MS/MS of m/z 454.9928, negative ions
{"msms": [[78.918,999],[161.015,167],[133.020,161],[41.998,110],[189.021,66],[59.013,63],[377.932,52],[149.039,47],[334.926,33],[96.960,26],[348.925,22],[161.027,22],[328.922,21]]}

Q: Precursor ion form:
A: [M-H]-
Q: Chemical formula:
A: C17H15BrClFN4O3
Q: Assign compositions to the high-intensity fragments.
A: 78.918 Br-, 59.013 C2H3O2-, 41.998 CNO-
Q: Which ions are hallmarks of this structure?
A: 78.918 = bromide; 41.998 = cyanate
Q: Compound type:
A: Organoheterocyclic compounds > Benzimidazoles
Q: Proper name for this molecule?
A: Selumetinib
Q: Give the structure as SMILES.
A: Cn1cnc2c(F)c(Nc3ccc(Br)cc3Cl)c(C(=O)NOCCO)cc21
Q: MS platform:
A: Orbitrap ID-X
Q: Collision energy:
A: NCE 60
